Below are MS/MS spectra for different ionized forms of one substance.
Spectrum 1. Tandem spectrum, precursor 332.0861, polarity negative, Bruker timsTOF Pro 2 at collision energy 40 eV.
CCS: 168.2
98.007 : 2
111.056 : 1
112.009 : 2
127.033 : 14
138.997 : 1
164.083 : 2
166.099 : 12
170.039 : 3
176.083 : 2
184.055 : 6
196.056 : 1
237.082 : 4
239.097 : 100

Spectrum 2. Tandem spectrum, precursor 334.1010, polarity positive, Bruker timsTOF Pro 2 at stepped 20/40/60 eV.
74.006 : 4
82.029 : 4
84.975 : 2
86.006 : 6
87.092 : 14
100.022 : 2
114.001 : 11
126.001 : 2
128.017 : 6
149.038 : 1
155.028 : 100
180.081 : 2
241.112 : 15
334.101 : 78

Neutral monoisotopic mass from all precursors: 333.0934 from 332.0861 as [M-H]-, 333.0937 from 334.1010 as [M+H]+.
What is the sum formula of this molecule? C11H19N5O3S2
What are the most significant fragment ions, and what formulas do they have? from the [M+H]+ precursor, 241.112 C10H17N4OS+; 155.028 C6H7N2OS+; 128.017 C5H6NOS+; 114.001 C4H4NOS+; 87.092 C4H11N2+
Assigned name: N-methyl-4-[3-methyl-5-(methylamino)-1,2-thiazole-4-carbonyl]piperazine-1-sulfonamide
Give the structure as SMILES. CNc1snc(C)c1C(=O)N1CCN(S(=O)(=O)NC)CC1
